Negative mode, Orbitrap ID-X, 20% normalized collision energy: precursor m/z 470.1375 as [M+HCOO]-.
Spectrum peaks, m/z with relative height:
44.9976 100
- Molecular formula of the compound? C20H22F3N3O2S
- Canonical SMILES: O=S(=O)(CCc1ccccc1)N1CCC2CN(c3ccc(C(F)(F)F)cn3)CC21
